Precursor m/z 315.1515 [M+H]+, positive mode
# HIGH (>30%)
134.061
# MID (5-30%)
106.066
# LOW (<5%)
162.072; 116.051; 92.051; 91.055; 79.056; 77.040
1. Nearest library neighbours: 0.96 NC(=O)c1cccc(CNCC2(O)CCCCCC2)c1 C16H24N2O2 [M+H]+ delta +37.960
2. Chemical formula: C18H19FN2O2
3. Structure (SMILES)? NC(=O)c1cccc(CN2CC(O)CC2c2cccc(F)c2)c1
4. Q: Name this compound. 3-{[2-(3-fluorophenyl)-4-hydroxypyrrolidin-1-yl]methyl}benzamide
5. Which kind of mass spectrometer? Bruker timsTOF Pro 2
6. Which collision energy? 40 eV
7. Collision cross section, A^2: 174.1
